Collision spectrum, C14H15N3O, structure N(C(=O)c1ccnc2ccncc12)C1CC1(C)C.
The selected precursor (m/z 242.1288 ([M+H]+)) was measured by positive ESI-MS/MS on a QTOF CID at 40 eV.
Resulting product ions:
strong (>30%): 130.0530 [C8H6N2+] 174.0668 [C9H8N3O+]
medium (5-30%): 103.0422 129.0451 [C8H5N2+] 144.0690 156.0567 [C9H6N3+] 157.0398 [C9H5N2O+] 159.0559 [C9H7N2O+] 168.0581 [C10H6N3+] 186.0666 [C10H8N3O+]
weak (<5%): 145.0764 157.0643 182.0845 185.0584 [C10H7N3O+] 198.0669 [C11H8N3O+] 212.0826 [C12H10N3O+]
CCS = 160.2
